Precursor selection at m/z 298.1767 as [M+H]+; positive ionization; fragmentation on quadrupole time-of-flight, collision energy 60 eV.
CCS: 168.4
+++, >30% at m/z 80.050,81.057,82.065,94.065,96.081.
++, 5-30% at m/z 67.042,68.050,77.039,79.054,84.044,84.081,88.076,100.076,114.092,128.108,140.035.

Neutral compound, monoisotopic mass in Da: 297.1689. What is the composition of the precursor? C14H24N3O4+. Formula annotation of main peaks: 140.035 C6H6NO3+; 128.108 C7H14NO+; 96.081 C6H10N+; 94.065 C6H8N+; 84.081 C5H10N+; 82.065 C5H8N+; 81.057 C5H7N+; 80.050 C5H6N+. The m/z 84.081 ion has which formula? C5H10N+. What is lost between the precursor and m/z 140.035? C8H18N2O. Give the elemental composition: C14H23N3O4. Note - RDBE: 5. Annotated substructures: amide, methoxy, tertiary amine, pyrrolidine. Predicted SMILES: C(=O)(c1cc(COC)on1)N(C)CC1CC(OC)CN1C.
